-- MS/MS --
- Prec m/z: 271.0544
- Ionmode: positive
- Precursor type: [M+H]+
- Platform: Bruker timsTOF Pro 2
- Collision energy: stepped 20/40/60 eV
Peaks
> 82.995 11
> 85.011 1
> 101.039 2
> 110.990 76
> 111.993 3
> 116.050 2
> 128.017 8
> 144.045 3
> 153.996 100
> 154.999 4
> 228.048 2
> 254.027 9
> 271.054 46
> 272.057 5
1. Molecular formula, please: C14H10N2O2S
2. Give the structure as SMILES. C#Cc1cccc(NC(=O)c2ccc(C(N)=O)s2)c1
